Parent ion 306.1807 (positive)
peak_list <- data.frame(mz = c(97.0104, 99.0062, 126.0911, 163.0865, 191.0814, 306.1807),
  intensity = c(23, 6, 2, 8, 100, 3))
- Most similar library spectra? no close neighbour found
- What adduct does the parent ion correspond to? [M+H]+
- What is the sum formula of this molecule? C16H23N3O3
- Substructures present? amide
- Propose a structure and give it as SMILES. C(C)(C(=O)NCC1CCOCC1)n1nc2c(cc1=O)CCC2
- MS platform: Orbitrap ID-X
- Which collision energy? NCE 15
